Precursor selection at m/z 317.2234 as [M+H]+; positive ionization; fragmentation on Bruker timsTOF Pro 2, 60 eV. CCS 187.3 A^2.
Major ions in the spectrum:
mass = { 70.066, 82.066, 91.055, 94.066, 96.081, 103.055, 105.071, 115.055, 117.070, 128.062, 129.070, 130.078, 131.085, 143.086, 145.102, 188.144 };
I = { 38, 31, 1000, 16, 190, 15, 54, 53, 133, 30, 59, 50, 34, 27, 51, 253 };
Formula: C19H28N2O2
Groups: amide, tertiary amine, benzene ring, piperidine
Smiles: O=C(CN1CCC(Cc2ccccc2)CC1)NCC1CCCO1
Name: 2-(4-benzylpiperidin-1-yl)-N-[(oxolan-2-yl)methyl]acetamide
